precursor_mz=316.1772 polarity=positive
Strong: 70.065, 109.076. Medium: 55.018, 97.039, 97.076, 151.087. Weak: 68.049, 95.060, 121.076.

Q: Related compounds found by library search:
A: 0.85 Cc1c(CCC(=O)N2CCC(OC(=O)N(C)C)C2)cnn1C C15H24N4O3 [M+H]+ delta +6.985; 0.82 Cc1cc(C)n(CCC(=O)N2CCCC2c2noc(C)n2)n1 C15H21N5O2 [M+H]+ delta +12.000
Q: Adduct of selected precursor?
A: [M+H]+
Q: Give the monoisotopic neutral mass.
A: 315.1695
Q: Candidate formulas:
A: C16H21N5O2 (+1.3 ppm), C11H24F3N5S (-1.7 ppm), C13H25ClF3N3 (+3.2 ppm), C11H22ClN9 (+4.0 ppm), C15H26ClN3O2 (-4.5 ppm); 11 CHNOPSFCl formulas within 5 ppm
Q: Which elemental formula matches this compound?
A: C16H21N5O2
Q: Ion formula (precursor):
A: C16H22N5O2+
Q: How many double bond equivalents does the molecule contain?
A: 9
Q: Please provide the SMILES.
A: Cc1n[nH]c(C)c1CCC(=O)N1CCC(Oc2cccnn2)C1
Q: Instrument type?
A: Orbitrap ID-X
Q: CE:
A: NCE 60
